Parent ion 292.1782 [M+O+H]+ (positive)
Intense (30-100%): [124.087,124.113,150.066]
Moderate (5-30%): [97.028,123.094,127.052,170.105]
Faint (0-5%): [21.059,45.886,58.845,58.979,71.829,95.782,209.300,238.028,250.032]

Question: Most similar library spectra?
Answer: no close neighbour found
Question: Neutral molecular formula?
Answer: C14H21N5O
Question: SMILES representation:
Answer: C=CCN1CCC(NC(=O)Nc2ccnc(C)n2)CC1
Question: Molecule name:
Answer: 3-(2-methylpyrimidin-4-yl)-1-[1-(prop-2-en-1-yl)piperidin-4-yl]urea
Question: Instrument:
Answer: Bruker timsTOF Pro 2
Question: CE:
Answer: 40 eV
Question: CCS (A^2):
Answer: 171.2
